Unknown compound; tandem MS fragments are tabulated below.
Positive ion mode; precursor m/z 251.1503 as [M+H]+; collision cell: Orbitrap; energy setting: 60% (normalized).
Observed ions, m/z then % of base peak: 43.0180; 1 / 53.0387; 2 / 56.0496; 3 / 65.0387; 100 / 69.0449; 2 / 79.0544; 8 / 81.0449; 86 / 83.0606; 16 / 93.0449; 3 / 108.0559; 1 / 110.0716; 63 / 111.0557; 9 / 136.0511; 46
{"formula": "C12H18N4O2", "groups": "alcohol, urea", "smiles": "c1(CNC(=O)NCCC2(O)CCC2)cccnn1"}
